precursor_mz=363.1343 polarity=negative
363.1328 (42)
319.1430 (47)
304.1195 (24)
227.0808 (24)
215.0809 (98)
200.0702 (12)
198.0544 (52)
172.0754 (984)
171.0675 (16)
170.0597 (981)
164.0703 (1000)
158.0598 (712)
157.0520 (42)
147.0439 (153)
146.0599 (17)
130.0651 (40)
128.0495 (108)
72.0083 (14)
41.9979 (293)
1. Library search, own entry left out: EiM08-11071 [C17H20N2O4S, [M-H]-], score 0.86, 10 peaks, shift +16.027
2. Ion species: [M-H]-
3. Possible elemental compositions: C22H21FN2S (+1.7 ppm), C21H20N2O4 (-2.0 ppm), C11H24ClF3N6S (-2.2 ppm), C14H20N8O2S (-3.9 ppm), C19H19F3N2O2 (+4.7 ppm); 44 CHNOPSFCl formulas within 5 ppm
4. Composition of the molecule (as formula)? C21H20N2O4
5. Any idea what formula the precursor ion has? C21H19N2O4-
6. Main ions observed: 172.0754 C11H10NO-; 170.0597 C11H8NO-; 164.0703 C9H10NO2-; 158.0598 C10H8NO-; 41.9979 CNO-
7. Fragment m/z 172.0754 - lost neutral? C10H9NO3
8. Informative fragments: 41.9979 = cyanate
9. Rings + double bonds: 13
10. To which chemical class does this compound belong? Organic acids and derivatives > Carboxylic acids and derivatives > Amino acids, peptides, and analogues
11. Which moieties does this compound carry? carboxylic acid, amide, ketone, benzene ring, indole
12. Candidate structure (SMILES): CC(=O)c1cn(CC(=O)NC(Cc2ccccc2)C(=O)O)c2ccccc12
13. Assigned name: EiM08-11072
14. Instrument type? Orbitrap ID-X
15. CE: NCE 30%
